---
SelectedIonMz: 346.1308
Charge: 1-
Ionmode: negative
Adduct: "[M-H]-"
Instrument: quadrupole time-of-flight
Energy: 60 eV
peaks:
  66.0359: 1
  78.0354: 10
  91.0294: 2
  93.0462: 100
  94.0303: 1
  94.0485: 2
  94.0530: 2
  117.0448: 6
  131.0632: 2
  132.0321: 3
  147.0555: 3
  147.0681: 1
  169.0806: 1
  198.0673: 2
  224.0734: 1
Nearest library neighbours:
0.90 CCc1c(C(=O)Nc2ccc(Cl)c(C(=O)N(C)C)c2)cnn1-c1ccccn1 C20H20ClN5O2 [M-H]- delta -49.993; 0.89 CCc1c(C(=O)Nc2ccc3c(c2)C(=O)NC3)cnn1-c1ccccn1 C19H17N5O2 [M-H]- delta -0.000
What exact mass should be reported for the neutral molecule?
347.1382
Give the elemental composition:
C19H17N5O2
Determine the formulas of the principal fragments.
117.0448 C7H5N2-; 93.0462 C5H5N2-; 78.0354 C5H4N-
Deduced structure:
CCc1c(C(=O)Nc2ccc3nc(C)oc3c2)cnn1-c1ccccn1
